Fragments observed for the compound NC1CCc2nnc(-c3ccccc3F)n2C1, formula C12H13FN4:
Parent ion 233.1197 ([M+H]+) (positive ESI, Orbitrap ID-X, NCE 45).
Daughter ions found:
HIGH at m/z 216.093	190.077	178.078	68.049	56.049.
MID at m/z 233.120	188.087	164.062	149.051	122.040	95.060	70.065.
LOW at m/z 214.078	204.093	162.046	137.051	96.044	67.054	41.039.
